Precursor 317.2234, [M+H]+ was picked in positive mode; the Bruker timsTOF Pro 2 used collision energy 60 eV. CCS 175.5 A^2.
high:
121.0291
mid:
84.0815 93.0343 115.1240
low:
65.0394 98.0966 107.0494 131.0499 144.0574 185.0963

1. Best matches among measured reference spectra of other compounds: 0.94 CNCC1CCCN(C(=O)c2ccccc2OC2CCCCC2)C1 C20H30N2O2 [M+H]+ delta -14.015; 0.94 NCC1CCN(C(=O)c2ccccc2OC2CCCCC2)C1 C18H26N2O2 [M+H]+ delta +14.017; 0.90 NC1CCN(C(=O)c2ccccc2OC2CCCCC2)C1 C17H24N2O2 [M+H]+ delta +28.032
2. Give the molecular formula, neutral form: C19H28N2O2
3. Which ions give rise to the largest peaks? 121.0291 C7H5O2+; 115.1240 C6H15N2+; 93.0343 C6H5O+; 84.0815 C5H10N+
4. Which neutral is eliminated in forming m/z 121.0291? C12H24N2
5. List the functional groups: amide; secondary amine; benzene ring; pyrrolidine
6. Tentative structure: CNCC1CCN(C(=O)c2ccccc2OC2CCCCC2)C1
